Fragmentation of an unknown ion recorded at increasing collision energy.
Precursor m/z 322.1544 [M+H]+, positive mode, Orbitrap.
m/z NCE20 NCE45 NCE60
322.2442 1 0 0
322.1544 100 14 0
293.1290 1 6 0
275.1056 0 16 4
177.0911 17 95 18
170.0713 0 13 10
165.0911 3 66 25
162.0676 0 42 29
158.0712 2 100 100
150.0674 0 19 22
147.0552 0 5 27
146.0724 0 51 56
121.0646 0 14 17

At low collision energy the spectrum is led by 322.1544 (C19H20N3O2+); at high energy, 158.0712 (C9H8N3+) takes over.
Q: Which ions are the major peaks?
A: 177.0911 C11H13O2+; 170.0713 C10H8N3+; 165.0911 C10H13O2+; 162.0676 C10H10O2+; 158.0712 C9H8N3+; 150.0674 C9H10O2+; 121.0646 C8H9O+
Q: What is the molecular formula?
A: C19H19N3O2
Q: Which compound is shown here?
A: 2-(6,7-dimethoxy-1,2,3,4-tetrahydroisoquinolin-2-yl)quinoxaline
Q: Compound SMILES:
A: c1(N2CCc3cc(OC)c(OC)cc3C2)cnc2ccccc2n1
